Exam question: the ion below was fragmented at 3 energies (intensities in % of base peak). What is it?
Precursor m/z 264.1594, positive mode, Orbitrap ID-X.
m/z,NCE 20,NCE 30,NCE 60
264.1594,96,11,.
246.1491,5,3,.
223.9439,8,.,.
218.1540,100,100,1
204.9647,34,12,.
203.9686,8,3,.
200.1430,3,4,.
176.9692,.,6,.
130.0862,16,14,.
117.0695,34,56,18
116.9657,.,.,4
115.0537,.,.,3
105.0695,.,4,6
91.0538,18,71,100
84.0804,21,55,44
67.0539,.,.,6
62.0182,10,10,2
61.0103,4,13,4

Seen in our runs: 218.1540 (C14H20NO+) tops the low-energy scan, 91.0538 (C7H7+) tops the high-energy scan.
adduct	[M+H]+
fragments	218.1540 C14H20NO+, 130.0862 C6H12NO2+, 117.0695 C9H9+, 91.0538 C7H7+, 84.0804 C5H10N+
formula	C15H21NO3
smiles	O=C(O)C1(NC(CO)Cc2ccccc2)CCCC1
